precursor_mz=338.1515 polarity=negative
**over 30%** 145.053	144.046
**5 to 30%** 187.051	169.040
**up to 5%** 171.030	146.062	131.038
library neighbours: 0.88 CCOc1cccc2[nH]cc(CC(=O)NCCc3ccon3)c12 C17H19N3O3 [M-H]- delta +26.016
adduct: [M-H]-
neutral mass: 339.1583
formula: C19H21N3O3
groups: amide, methoxy, benzene ring, pyridine, indole
smiles: C(NC(=O)Cc1c[nH]c2cccc(OCC)c12)c1ccncc1OC
instrument: Bruker timsTOF Pro 2
collision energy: 40 eV
ccs: 173.0
